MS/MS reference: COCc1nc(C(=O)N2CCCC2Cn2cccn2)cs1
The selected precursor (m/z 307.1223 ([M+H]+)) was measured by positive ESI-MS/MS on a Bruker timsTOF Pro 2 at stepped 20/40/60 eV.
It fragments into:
mz,intensity
98.0061,3
156.0121,75
158.0090,4
208.0665,2
239.0858,100
241.0831,6
307.1228,13
